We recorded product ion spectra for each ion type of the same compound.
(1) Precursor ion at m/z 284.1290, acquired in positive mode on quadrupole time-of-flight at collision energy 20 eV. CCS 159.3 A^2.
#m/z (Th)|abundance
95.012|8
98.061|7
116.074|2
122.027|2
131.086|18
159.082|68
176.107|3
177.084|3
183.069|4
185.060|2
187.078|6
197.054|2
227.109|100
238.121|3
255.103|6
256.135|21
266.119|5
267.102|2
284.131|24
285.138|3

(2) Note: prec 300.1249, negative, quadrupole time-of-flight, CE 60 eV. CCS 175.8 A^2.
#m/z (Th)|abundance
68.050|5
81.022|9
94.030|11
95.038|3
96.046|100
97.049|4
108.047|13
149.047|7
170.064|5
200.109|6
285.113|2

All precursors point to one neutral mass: 301.1323 from 284.1290 as [M+H-H2O]+, 301.1322 from 300.1249 as [M-H]-.
Which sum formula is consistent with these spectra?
C17H19NO4
Identify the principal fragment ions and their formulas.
from the [M+H-H2O]+ precursor, 256.135 C16H18NO2+, 227.109 C15H15O2+, 159.082 C11H11O+, 131.086 C10H11+, 95.012 C5H3O2+
Annotation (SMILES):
C(C)(C)(Cc1ccccc1)C(=O)NCc1ccc(C(=O)O)o1
Compound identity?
5-[(2-benzyl-2-methylpropanamido)methyl]furan-2-carboxylic acid
